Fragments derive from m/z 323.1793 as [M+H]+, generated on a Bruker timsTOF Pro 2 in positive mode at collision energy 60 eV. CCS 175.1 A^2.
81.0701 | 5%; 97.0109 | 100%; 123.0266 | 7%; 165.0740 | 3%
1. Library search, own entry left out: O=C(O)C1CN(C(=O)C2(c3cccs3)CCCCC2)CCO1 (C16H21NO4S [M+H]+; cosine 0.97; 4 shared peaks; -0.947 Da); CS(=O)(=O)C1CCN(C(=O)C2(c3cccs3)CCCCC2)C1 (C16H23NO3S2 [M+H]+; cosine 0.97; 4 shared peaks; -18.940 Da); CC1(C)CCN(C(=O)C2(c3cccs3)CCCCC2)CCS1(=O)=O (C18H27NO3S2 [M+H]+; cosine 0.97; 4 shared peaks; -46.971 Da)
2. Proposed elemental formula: C17H26N2O2S
3. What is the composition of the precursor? C17H27N2O2S+
4. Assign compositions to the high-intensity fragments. 123.0266 C7H7S+; 97.0109 C5H5S+; 81.0701 C6H9+
5. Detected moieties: amide; secondary amine; thiophene
6. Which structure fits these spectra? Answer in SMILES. O=C(NCC1CNCCCO1)C1(c2cccs2)CCCCC1
